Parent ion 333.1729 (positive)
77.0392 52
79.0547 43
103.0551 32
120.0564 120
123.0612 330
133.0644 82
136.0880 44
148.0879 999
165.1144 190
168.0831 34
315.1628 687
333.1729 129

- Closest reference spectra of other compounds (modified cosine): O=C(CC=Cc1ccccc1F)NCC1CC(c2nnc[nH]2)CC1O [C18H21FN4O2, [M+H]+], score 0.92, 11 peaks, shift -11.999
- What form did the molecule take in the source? [M+H]+
- So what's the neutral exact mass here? 332.1649
- MolecularFormula: C17H21FN4O2
- Chemical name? 2-(2-fluoro-5-methylphenyl)-N-{[(1R,2R)-2-hydroxy-4-(4H-1,2,4-triazol-3-yl)cyclopentyl]methyl}acetamide
- Identify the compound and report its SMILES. Cc1ccc(F)c(CC(=O)NCC2CC(c3nnc[nH]3)CC2O)c1
- Instrument: Bruker timsTOF Pro 2
- Collision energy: 20/40/60 eV combined
- CCS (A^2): 180.0
